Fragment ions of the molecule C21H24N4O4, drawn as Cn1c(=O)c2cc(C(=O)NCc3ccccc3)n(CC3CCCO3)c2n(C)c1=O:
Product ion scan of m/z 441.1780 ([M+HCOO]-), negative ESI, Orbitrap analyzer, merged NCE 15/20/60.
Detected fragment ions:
s (above 30% of base peak): 395.1727
m (5-30%): 44.9976, 177.0535 [C8H7N3O2-], 178.0614 [C8H8N3O2-], 204.0769 [C10H10N3O2-], 273.0985 [C13H13N4O3-], 311.1140 [C16H15N4O3-]
w (below 5%): 191.0691, 245.0666 [C11H9N4O3-], 259.0825 [C12H11N4O3-], 287.1136 [C14H15N4O3-]
